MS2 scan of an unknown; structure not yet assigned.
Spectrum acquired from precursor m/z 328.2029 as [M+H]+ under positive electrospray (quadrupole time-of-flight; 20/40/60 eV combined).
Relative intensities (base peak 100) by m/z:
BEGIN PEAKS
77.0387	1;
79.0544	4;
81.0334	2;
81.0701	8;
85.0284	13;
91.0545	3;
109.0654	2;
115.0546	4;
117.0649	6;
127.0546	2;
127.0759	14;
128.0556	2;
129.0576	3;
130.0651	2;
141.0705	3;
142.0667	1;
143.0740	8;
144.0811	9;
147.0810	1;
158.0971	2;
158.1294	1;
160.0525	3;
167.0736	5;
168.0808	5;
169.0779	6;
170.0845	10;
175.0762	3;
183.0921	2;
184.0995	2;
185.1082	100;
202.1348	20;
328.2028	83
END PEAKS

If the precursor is [M+H]+, then M = 328.2029 - 1.0073 = 327.1956 Da.
Against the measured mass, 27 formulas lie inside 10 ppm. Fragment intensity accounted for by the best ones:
C10H27FN7O2P +2.6 ppm, 76%
C19H25N3O2 +2.9 ppm, 94%
C9H23F2N9O2 +4.1 ppm, 80%
C11H29N5O4S +4.9 ppm, 55%
C12H22FN9O +7.6 ppm, 41%
Note: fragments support C19H25N3O2 best. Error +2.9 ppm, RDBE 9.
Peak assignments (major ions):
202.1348 C12H16N3+, loss of C7H10O2
185.1082 C12H13N2+, loss of C7H13NO2
170.0845 C11H10N2+, loss of C8H16NO2
144.0811 C10H10N+, loss of C9H16N2O2
143.0740 C10H9N+, loss of C9H17N2O2
127.0759 C7H11O2+, loss of C12H15N3
85.0284 C4H5O2+, loss of C15H21N3
Substructure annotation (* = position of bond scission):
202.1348 *NCc1ccccc1-n1nc(C)cc1C
185.1082 *Cc1ccccc1-n1nc(C)cc1C
170.0845 *c1ccccc1-n1nc(C)cc1C
127.0759 *C(=O)CCC1CCCO1
On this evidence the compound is N-{[2-(3,5-dimethyl-1H-pyrazol-1-yl)phenyl]methyl}-3-(oxolan-2-yl)propanamide (C19H25N3O2), SMILES Cc1cc(C)n(-c2ccccc2CNC(=O)CCC2CCCO2)n1.
